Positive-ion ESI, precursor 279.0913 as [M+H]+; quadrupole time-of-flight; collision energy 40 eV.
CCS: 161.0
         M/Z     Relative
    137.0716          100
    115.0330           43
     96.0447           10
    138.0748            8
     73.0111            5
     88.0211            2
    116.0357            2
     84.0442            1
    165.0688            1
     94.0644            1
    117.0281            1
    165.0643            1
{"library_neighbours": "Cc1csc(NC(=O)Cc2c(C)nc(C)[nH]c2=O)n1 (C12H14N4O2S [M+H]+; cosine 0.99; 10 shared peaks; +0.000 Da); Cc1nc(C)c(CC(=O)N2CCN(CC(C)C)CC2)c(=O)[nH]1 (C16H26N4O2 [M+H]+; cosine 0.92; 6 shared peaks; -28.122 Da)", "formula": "C12H14N4O2S", "groups": "amide; thiazole; pyrimidine", "smiles": "c1nc(NC(=O)Cc2c(C)nc(C)[nH]c2=O)sc1C"}
